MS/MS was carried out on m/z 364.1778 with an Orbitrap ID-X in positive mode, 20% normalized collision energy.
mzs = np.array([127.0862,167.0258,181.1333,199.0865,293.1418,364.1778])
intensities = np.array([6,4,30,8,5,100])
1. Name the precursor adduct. [M+H]+
2. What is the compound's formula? C19H26ClN3O2
3. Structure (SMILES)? Cc1cc(Cl)c(C(=O)NC2CCN(C3CCN(C)C3=O)CC2)cc1C
